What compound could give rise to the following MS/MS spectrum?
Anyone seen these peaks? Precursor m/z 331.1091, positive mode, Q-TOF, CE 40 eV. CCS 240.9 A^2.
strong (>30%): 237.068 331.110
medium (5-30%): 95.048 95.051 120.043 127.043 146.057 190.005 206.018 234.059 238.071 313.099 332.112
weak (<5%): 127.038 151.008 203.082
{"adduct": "[M+Na]+", "neutral_mass": "308.1195", "formula": "C15H20N2O3S", "rdbe": "7", "name": "N,7a-dimethyl-N-[(5-methylfuran-2-yl)methyl]-5-oxo-hexahydropyrrolo[2,1-b][1,3]thiazole-3-carboxamide", "smiles": "Cc1ccc(CN(C)C(=O)C2CSC3(C)CCC(=O)N23)o1"}
